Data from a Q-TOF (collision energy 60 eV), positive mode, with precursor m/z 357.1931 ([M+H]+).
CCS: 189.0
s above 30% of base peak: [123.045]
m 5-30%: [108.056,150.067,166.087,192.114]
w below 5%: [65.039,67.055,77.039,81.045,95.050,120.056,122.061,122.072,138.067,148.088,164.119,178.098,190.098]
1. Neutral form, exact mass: 356.1848
2. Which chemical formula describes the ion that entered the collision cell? C19H25N4O3+
3. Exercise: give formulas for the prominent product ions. 150.067 C7H8N3O+; 123.045 C7H7O2+; 108.056 C5H6N3+
4. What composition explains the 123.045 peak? C7H7O2+
5. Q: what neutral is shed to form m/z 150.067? C12H17NO2
6. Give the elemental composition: C19H24N4O3
7. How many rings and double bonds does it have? 10
8. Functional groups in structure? amide; morpholine; pyrrolidine; furan; pyrimidine
9. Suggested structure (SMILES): c1cnc(N2CCCC2)nc1C1CN(C(=O)c2oc(C)cc2C)CCO1
